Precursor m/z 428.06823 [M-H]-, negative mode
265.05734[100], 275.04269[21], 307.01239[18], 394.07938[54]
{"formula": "C19H19N5OS3", "smiles": "O=C(NC(=S)NNc1nc(SC)nc2sc3c(c12)CCCC3)c1ccccc1", "instrument": "Orbitrap ID-X", "collision_energy": "NCE 30"}
